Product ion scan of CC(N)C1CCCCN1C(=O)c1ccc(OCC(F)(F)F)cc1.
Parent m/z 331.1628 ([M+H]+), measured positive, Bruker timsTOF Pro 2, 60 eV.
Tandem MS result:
M/Z,Int.,assignment
203.033,100,C9H6F3O2+
111.025,51,
83.030,35,C2H5F2O+
175.037,23,C8H6F3O+
127.036,17,C7H5F2+
92.026,17,
112.113,11,C7H14N+
95.086,10,C7H11+
84.081,6,C5H10N+
125.041,6,
77.040,6,
95.030,4,
Collision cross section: 181.5
